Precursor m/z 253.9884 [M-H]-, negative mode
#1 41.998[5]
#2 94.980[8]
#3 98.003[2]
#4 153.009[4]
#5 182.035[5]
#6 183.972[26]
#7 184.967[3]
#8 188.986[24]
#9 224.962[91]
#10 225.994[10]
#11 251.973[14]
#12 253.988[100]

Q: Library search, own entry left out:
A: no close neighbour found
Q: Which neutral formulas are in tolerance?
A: C14H3F2NS (+1.0 ppm), C7H11FNO2PS2 (+1.5 ppm), C10H7Cl2N3O (-3.7 ppm), C6H10NO6PS (-3.8 ppm); 15 CHNOPSFCl formulas within 5 ppm
Q: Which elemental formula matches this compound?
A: C10H7Cl2N3O
Q: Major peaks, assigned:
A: 225.994 C9H6Cl2N3-, 224.962 C9H3Cl2N2O-, 188.986 C9H2ClN2O-, 183.972 C8H4Cl2N-, 182.035 C10H4N3O-, 41.998 CNO-
Q: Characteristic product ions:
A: 41.998 = cyanate
Q: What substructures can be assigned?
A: aniline nitrogen, guanidine, benzene ring, aryl chloride
Q: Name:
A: anagrelide
Q: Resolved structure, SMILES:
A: O=C1CN2Cc3c(ccc(Cl)c3Cl)NC2=N1
Q: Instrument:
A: Orbitrap ID-X, MSn scans merged into one pseudo-MS2
Q: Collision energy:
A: stepped or merged NCE 20/40/45/60
